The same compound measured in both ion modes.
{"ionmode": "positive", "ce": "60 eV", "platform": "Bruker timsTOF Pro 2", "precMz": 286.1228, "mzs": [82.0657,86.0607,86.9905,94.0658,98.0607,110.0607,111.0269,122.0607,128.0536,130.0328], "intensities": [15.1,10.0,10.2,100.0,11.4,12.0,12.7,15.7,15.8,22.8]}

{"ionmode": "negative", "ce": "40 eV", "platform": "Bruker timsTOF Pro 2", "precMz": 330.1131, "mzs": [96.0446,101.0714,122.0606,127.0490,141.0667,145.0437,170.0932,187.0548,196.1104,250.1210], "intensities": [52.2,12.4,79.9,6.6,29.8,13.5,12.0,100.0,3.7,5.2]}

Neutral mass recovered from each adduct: 285.1155 from 286.1228 as [M+H]+, 285.1149 from 330.1131 as [M+HCOO]-.
Formula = C12H19N3O3S
Fragments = from the [M+H]+ precursor, 130.0328 C5H8NOS+, 128.0536 C6H10NS+, 122.0607 C7H8NO+, 94.0658 C6H8N+, 82.0657 C5H8N+
Smiles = C(CNC(C)=O)NC(=O)C1CSC2(C)CCC(=O)N12
Name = N-[2-({7a-methyl-5-oxo-hexahydropyrrolo[2,1-b][1,3]thiazol-3-yl}formamido)ethyl]acetamide
